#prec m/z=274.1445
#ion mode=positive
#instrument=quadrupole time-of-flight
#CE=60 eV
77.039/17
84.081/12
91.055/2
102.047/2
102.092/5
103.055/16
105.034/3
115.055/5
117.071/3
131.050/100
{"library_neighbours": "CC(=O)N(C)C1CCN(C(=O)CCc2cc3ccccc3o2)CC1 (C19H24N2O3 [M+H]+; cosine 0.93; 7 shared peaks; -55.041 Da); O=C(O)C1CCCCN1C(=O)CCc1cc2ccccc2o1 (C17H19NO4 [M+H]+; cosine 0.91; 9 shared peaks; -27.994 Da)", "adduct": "[M+H]+", "candidate_formulas": "C16H19NO3 (+2.7 ppm), C14H21F2NS (+3.5 ppm), C13H23NO3S (-9.7 ppm); 14 CHNOPSFCl formulas within 10 ppm", "formula": "C16H19NO3", "diagnostic_ions": "77.039 = phenyl", "groups": "amide, alcohol, benzene ring, pyrrolidine, furan", "smiles": "O=C(CCc1cc2ccccc2o1)N1CCCC1CO", "name": "3-(1-benzofuran-2-yl)-1-[(2R)-2-(hydroxymethyl)pyrrolidin-1-yl]propan-1-one"}
